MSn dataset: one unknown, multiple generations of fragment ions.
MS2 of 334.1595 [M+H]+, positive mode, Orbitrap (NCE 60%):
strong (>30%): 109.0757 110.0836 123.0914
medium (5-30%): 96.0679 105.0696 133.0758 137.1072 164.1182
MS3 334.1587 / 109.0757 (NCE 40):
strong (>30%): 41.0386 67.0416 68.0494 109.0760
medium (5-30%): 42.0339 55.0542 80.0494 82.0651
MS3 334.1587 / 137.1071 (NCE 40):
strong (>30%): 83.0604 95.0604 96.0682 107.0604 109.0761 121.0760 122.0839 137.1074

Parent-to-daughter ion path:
C17H24N3O2S+, minus C11H15NO2S gives C6H9N2+
C17H24N3O2S+, minus C9H11NO2S gives C8H13N2+
{"formula": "C17H23N3O2S", "smiles": "c1cc(S(=O)(=O)N2CCC(c3cncn3C)CC2)cc(C)c1C"}
